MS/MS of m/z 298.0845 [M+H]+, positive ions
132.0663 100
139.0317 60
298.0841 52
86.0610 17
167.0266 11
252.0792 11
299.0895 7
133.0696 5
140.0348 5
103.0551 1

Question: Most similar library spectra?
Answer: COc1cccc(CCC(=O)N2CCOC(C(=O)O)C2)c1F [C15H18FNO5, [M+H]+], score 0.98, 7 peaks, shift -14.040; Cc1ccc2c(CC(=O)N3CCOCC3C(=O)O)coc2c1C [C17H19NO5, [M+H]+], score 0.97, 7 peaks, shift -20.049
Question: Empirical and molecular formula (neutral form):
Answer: C14H16ClNO4
Question: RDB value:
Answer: 7
Question: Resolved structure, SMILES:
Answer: O=C(O)C1CN(C(=O)CCc2ccccc2Cl)CCO1
Question: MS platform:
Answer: Bruker timsTOF Pro 2
Question: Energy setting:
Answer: 20 eV
Question: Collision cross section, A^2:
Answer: 160.2
